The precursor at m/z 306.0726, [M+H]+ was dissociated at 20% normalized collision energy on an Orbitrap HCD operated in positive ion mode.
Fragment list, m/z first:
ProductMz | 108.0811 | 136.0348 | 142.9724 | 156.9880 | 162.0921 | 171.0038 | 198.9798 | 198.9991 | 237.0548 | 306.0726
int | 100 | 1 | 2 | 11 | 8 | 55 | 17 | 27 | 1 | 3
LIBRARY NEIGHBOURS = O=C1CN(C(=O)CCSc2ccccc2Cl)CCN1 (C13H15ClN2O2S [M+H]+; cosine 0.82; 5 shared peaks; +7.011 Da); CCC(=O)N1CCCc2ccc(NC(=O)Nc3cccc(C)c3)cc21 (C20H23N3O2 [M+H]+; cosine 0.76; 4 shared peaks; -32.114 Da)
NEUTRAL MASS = 305.0641
FORMULA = C16H16ClNOS
FRAGMENTS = 198.9991 C9H8ClOS+, 171.0038 C8H8ClS+, 162.0921 C10H12NO+, 156.9880 C7H6ClS+, 108.0811 C7H10N+
SMILES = Cc1ccc(NC(=O)CCSc2ccc(Cl)cc2)cc1
